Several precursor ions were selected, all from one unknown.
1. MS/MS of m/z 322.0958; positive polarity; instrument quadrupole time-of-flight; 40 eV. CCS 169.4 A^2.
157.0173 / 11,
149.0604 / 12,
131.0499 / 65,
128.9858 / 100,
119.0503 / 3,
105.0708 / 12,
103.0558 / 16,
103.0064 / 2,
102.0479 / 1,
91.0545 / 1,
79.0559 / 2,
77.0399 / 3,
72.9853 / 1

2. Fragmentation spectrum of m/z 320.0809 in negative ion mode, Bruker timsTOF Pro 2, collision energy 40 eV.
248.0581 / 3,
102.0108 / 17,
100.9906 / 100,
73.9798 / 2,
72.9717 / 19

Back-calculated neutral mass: 321.0885 from 322.0958 as [M+H]+; 321.0882 from 320.0809 as [M-H]-.
1. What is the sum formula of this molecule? C15H16ClN3O3
2. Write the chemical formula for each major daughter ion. from the [M-H]- precursor, 248.0581 C12H11ClN3O-, 100.9906 C3H2ClN2-
3. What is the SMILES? CCn1ncc(Cl)c1C(=O)NCCc1ccc(C(=O)O)cc1
